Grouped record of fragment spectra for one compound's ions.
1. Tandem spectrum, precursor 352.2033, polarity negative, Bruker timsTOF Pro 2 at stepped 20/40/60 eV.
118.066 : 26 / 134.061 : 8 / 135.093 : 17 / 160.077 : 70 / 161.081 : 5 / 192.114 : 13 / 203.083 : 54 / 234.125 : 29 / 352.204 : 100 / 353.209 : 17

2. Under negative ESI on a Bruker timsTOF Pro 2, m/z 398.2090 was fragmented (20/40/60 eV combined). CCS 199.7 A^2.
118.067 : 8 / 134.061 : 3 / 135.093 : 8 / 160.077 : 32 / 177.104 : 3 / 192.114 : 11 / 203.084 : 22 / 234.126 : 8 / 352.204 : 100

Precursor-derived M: 353.2106 from 352.2033 as [M-H]-, 353.2108 from 398.2090 as [M+HCOO]-.
{"formula": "C21H27N3O2", "fragments": "from the [M+HCOO]- precursor, 352.204 C21H26N3O2-; 203.084 C11H11N2O2-; 192.114 C10H14N3O-; 160.077 C10H10NO-; 118.067 C8H8N-", "smiles": "c1c(NC(C)=O)cccc1C(C)NC(=O)N(C)C(C)c1ccc(C)cc1"}
